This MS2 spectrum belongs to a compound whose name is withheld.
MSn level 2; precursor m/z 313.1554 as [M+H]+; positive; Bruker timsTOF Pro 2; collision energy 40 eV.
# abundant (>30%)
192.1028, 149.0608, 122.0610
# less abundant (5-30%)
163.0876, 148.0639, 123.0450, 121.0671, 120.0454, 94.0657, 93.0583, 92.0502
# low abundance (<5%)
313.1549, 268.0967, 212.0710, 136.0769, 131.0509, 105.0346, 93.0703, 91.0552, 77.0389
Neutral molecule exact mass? 312.1474
Write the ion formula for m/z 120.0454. C7H6NO+
Q: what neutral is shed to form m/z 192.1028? C7H7NO
Neutral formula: C18H20N2O3
Please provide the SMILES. CCN(Cc1ccc2c(c1)OCCO2)C(=O)c1ccc(C)nc1
